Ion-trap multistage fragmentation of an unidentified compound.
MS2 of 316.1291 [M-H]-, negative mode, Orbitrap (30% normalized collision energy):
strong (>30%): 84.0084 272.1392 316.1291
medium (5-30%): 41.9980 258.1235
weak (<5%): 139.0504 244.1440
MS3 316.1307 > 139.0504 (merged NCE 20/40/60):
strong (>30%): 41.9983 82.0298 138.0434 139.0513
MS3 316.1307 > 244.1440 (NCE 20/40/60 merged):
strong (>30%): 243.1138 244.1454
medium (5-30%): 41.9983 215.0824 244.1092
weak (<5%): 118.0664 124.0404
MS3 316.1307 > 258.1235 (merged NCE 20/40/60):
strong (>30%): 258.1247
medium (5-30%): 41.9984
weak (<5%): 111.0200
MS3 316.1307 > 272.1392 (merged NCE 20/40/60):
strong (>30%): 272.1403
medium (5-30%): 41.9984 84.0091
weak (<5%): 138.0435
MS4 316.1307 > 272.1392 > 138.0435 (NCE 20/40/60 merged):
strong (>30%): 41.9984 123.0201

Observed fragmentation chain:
C16H18N3O4- -(C10H11NO2)-> C6H7N2O2-
C16H18N3O4- -(C2O3)-> C14H18N3O-
C16H18N3O4- -(C2H2O2)-> C14H16N3O2-
C16H18N3O4- -(CO2)-> C15H18N3O2- -(C9H12N)-> C6H6N2O2-
{"formula": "C16H19N3O4", "smiles": "O=C(O)CN1C(=O)NC2(CCN(Cc3ccccc3)CC2)C1=O", "name": "(8-Benzyl-2,4-dioxo-1,3,8-triaza-spiro[4.5]dec-3-yl)-acetic acid"}
